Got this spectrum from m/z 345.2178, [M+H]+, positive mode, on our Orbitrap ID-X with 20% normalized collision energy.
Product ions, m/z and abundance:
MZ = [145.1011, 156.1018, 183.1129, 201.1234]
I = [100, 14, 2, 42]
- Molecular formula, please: C20H28N2O3
- Structural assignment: CC1CC(CO)CN(C(=O)C(=O)NC2CC(C)(C)c3ccccc32)C1
